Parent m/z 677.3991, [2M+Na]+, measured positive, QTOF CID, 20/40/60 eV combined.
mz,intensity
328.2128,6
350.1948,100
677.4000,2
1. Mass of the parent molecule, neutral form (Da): 327.2046
2. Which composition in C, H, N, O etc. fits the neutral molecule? C17H29NO5
